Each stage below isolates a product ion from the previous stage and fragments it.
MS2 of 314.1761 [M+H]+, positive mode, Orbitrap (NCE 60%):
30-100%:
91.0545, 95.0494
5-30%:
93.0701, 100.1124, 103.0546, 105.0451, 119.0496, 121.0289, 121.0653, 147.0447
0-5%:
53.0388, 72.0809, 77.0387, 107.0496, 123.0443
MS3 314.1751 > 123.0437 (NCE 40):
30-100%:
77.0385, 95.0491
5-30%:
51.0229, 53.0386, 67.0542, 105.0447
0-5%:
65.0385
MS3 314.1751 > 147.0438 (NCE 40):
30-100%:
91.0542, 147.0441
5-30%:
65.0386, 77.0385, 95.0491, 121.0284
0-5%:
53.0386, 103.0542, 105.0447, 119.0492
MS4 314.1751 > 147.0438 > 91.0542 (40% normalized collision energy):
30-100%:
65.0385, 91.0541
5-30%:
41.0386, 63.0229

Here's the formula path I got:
C19H24NO3+ -(C12H17NO)-> C7H7O2+
C19H24NO3+ -(C10H17NO)-> C9H7O2+ -(C2O2)-> C7H7+
FORMULA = C19H23NO3
SMILES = CCN(CC)C(=O)c1ccccc1OCCOc1ccccc1
